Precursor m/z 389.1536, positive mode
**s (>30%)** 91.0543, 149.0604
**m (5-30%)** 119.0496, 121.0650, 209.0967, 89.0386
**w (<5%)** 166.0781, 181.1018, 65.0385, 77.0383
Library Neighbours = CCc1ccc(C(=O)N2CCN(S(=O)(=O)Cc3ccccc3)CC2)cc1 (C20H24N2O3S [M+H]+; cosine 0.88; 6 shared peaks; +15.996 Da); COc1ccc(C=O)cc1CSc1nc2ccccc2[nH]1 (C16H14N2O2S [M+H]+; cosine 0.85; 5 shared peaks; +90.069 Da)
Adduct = [M+H]+
Formula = C20H24N2O4S
Fragments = 149.0604 C9H9O2+; 119.0496 C8H7O+; 91.0543 C7H7+
Smiles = COCc1cccc(C(=O)N2CCN(S(=O)(=O)Cc3ccccc3)CC2)c1
Instrument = Bruker timsTOF Pro 2
Collision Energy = 40 eV
Ccs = 193.0
